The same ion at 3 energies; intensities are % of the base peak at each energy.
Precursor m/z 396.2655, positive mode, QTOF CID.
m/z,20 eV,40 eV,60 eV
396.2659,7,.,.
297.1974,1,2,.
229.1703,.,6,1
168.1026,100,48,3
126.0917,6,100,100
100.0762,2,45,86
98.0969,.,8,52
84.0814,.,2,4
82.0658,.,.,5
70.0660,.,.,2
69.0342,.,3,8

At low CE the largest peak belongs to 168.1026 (C9H14NO2+); by high CE, 126.0917 (C7H12NO+) is largest.
Selected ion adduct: [M+H]+. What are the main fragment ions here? 168.1026 C9H14NO2+; 126.0917 C7H12NO+; 100.0762 C5H10NO+; 98.0969 C6H12N+. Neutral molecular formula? C24H33N3O2. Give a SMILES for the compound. CCc1cccc2c(C3CCN(C(=O)CC(C)N4CCCCC4=O)CC3)c[nH]c12.
